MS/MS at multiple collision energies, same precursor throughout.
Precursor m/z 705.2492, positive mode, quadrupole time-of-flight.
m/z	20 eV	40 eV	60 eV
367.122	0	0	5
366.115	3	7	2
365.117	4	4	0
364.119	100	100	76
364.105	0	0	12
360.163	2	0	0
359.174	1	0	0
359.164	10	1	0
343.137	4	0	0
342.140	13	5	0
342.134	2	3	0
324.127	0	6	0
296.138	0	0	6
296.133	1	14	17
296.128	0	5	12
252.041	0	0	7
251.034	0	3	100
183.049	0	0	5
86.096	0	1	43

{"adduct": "[2M+Na]+", "formula": "C16H23NO5S", "smiles": "CCS(=O)(=O)c1cccc(CC(=O)NC(CC(C)C)C(=O)O)c1", "name": "(2R)-2-{2-[3-(ethanesulfonyl)phenyl]acetamido}-4-methylpentanoic acid"}
